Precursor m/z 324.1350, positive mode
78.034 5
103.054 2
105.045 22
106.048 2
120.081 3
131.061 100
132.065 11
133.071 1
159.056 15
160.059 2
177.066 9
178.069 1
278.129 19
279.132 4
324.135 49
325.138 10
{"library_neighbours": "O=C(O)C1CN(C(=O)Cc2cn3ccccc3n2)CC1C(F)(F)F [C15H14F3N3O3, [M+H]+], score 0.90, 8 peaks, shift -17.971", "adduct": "[M+H]+", "formula": "C18H17N3O3", "precursor_ion": "C18H18N3O3+", "fragments": "278.129 C17H16N3O+; 159.056 C9H7N2O+; 131.061 C8H7N2+; 120.081 C8H10N+", "groups": "carboxylic acid, amide, benzene ring, pyridine, imidazole", "smiles": "O=C(Cc1cn2ccccc2n1)NC(Cc1ccccc1)C(=O)O", "instrument": "Bruker timsTOF Pro 2", "collision_energy": "stepped 20/40/60 eV", "ccs": "176.1"}
